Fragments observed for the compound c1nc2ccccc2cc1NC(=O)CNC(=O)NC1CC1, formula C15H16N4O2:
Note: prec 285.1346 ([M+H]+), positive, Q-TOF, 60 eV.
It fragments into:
Abundant (>30%) | 117.0577 118.0653 128.0504 130.0654 145.0768 157.0765 171.0557
Less abundant (5-30%) | 91.0545 103.0543 116.0498 129.0574 144.0687
Collision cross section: 170.2
